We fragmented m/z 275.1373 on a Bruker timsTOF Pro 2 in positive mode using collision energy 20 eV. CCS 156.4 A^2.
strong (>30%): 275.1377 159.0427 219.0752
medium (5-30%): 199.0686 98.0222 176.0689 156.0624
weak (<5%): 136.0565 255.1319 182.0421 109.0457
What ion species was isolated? [M+H]+. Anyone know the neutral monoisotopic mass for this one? 274.1293. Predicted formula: C13H17F3N2O. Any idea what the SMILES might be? O=C(NC(C)CC)NC(c1ccccc1)C(F)(F)F. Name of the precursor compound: 3-(butan-2-yl)-1-(2,2,2-trifluoro-1-phenylethyl)urea.
